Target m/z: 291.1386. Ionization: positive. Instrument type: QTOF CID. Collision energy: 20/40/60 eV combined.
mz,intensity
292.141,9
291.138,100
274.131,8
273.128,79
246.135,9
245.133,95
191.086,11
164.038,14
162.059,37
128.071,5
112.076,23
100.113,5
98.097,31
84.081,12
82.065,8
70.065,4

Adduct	[M+H]+
Neutral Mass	290.1300
Neutral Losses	H2O (water) to 273.128; CH2O2 (formic acid (or H2O + CO)) to 245.133
Formula	C12H22N2O4S
Smiles	O=C(O)C1CCN(S(=O)(=O)N2CCCCCC2)CC1
